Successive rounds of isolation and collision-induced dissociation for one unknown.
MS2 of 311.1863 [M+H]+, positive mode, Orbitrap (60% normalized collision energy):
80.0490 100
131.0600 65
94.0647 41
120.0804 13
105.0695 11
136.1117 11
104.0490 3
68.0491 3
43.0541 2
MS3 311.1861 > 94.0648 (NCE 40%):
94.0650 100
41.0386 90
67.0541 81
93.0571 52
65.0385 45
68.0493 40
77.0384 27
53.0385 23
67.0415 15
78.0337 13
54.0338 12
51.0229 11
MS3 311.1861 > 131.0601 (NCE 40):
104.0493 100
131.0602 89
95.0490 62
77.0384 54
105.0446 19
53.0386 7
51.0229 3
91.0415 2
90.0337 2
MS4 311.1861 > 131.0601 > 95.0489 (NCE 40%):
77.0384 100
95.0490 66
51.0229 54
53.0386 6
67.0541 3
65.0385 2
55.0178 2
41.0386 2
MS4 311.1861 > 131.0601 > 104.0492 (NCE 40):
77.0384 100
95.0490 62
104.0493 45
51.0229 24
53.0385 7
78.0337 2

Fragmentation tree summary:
C18H23N4O+ -(C12H15N3O)-> C6H8N+
C18H23N4O+ -(C10H16N2O)-> C8H7N2+ -(CHN)-> C7H6N+
1. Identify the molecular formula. C18H22N4O
2. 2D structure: CC(C)CC(C(=O)NCc1nc2ccccc2[nH]1)n1cccc1
